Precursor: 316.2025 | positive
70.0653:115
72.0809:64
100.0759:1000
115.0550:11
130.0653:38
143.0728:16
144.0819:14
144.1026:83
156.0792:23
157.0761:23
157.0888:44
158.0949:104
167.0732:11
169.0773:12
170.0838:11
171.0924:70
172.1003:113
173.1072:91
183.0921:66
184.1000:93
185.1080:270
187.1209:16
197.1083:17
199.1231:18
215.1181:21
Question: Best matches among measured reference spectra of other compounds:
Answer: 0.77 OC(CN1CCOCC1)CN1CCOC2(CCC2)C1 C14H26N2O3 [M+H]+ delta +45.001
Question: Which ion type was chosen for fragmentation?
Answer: [M+H]+
Question: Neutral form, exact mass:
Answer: 315.1947
Question: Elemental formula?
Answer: C18H25N3O2
Question: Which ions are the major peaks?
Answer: 185.1080 C12H13N2+, 172.1003 C11H12N2+, 158.0949 C11H12N+, 100.0759 C5H10NO+, 70.0653 C4H8N+
Question: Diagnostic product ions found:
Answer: 100.0759 = methylene-morpholinium
Question: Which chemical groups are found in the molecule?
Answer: alcohol, tertiary amine, benzene ring, pyridine, morpholine
Question: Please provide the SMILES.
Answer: C(Nc1c(C)c(C)nc2ccccc12)C(O)CN1CCOCC1
Question: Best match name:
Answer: 1-[(2,3-dimethylquinolin-4-yl)amino]-3-(morpholin-4-yl)propan-2-ol
Question: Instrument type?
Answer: Bruker timsTOF Pro 2
Question: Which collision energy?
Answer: 60 eV
Question: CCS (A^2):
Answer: 180.7
